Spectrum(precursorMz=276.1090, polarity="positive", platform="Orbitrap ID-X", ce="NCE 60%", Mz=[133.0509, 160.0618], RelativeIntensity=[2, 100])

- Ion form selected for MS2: [M+H]+
- Formula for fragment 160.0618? C7H6N5+
- Anyone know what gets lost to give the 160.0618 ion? C5H8O3
- Which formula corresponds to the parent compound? C12H13N5O3
- Notes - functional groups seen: alcohol, imidazole, pyrimidine
- Please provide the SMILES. OCC1OC(n2cnc3c2ncn2ccnc32)CC1O
- Molecule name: Ethenodeoxyadenosine
